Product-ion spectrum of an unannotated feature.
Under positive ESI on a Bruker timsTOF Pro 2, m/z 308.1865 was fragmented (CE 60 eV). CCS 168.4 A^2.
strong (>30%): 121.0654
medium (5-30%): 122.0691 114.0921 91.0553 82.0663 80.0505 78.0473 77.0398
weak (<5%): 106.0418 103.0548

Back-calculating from [M+H]+, 308.1865 - 1.0073 yields a neutral mass of 307.1792 Da.
Accurate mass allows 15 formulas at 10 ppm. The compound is C17H25NO4 (+2.8 ppm, 6 rings plus double bonds).
Annotated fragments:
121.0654 C8H9O+, loss of C9H17NO3; methoxybenzyl
114.0921 C6H12NO+, loss of C11H14O3
91.0553 C7H7+, loss of C10H19NO4; benzyl/tropylium
82.0663 C5H8N+, loss of C12H18O4
80.0505 C5H6N+, loss of C12H20O4
78.0473 C6H6+, loss of C11H20NO4
77.0398 C6H5+, loss of C11H21NO4; phenyl
Which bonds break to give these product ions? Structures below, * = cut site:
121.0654 *Cc1ccc(OC)cc1
91.0553 *Cc1ccc(*)cc1
78.0473 *c1ccc(*)cc1
77.0398 *c1ccc(*)cc1
Hence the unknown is COc1ccc(CCC(=O)N2CC(OC)CC2COC)cc1, corresponding to C17H25NO4.
